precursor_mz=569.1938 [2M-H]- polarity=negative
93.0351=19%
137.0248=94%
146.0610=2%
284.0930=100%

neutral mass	285.1001
formula	C16H15NO4
rdbe	10
smiles	CC(OC(=O)c1cccc(O)c1)C(=O)Nc1ccccc1
instrument	Bruker timsTOF Pro 2
collision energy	20/40/60 eV combined
ccs	233.6
